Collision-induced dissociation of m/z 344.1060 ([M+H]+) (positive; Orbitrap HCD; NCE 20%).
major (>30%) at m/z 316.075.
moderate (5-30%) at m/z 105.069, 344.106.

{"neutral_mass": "343.0991", "formula": "C17H17N3O3S", "fragments": "316.075 C15H14N3O3S+; 105.069 C8H9+", "neutral_losses": "C2H4 (ethylene) to 316.075", "smiles": "CCOC(=O)c1sc(C)c2c(=O)n(CCc3ccccc3)nnc12", "name": "ethyl 5-methyl-4-oxo-3-(2-phenylethyl)-3,4-dihydrothieno[3,4-d][1,2,3]triazine-7-carboxylate"}
